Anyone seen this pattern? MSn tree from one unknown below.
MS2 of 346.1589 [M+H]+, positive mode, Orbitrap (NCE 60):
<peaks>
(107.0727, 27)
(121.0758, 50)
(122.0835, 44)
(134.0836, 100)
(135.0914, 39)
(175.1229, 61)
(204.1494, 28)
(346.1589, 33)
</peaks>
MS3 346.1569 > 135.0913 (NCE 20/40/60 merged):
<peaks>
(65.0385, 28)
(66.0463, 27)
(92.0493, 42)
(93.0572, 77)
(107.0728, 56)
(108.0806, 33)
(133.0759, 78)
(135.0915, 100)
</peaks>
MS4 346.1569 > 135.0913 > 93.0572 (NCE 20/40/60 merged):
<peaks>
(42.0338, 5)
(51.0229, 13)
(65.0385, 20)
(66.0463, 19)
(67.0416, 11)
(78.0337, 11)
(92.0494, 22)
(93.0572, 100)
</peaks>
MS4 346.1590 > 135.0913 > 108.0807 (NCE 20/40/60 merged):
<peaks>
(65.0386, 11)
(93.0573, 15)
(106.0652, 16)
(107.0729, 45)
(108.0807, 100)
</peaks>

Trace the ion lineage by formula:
C18H24N3O2S+ -(C10H13NO2S)-> C8H11N2+ -(C2H4N)-> C6H7N+
C18H24N3O2S+ -(C10H13NO2S)-> C8H11N2+ -(CHN)-> C7H10N+
What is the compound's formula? C18H23N3O2S. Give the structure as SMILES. c1cc(N2CCC(CNS(=O)(=O)c3ccccc3)CC2)cc(C)n1.
